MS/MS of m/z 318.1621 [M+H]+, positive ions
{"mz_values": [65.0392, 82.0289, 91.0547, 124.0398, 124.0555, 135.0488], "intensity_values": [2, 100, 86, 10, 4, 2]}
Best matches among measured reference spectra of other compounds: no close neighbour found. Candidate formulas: C8H22F2N7O2P (+2.4 ppm), C17H20FN3O2 (+2.7 ppm), C12H26F2NO4P (-6.1 ppm); 31 CHNOPSFCl formulas within 10 ppm. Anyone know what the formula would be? C17H20FN3O2. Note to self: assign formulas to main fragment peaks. 124.0555 C7H7FN+; 124.0398 C6H6NO2+; 82.0289 C4H4NO+. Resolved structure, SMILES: Cc1noc(C)c1C(=O)N1CCCN(c2ccc(F)cc2)CC1. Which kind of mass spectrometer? Bruker timsTOF Pro 2. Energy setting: 60 eV. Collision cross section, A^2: 171.1.
